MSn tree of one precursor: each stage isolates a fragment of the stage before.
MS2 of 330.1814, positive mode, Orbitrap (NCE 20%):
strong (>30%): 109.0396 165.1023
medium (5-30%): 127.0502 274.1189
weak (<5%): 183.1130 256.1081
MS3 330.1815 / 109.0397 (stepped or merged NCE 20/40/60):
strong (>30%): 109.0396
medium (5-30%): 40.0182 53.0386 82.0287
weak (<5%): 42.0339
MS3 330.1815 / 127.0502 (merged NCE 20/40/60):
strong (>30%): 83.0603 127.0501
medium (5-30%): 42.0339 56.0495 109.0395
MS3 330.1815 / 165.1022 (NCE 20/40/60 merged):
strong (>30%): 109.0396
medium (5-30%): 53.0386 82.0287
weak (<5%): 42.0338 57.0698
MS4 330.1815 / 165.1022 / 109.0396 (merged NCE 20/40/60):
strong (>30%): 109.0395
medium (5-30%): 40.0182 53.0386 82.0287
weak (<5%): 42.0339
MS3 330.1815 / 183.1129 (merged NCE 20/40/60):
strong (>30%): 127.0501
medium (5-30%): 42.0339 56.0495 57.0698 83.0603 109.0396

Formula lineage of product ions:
C18H24N3O3+, minus C13H19NO2 gives C5H5N2O+
C18H24N3O3+, minus C9H11NO2 gives C9H13N2O+, minus C4H8 gives C5H5N2O+
Identify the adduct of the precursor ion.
[M+H]+
Suggest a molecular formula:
C18H23N3O3
SMILES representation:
Cc1c(C(=O)NCC(C(=O)O)c2ccccc2)cnn1C(C)(C)C
